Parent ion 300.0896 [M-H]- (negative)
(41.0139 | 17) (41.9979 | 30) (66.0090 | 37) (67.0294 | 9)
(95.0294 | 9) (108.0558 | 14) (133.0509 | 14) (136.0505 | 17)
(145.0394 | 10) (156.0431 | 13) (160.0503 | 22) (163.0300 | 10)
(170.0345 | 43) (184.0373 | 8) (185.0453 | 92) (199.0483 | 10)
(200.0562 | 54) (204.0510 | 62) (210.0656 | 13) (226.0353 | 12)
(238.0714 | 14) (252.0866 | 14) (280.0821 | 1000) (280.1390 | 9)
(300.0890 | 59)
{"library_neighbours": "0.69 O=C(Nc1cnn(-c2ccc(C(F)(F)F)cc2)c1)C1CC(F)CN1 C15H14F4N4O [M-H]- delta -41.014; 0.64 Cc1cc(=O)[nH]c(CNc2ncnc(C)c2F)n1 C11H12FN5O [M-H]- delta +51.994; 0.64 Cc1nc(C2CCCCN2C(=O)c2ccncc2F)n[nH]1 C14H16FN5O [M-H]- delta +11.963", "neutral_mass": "301.0975", "formula": "C14H12FN5O2", "smiles": "Cc1nc2nc(NC(=O)c3ccccc3F)[nH]n2c(=O)c1C", "instrument": "Orbitrap ID-X", "collision_energy": "merged NCE 20/30/60"}
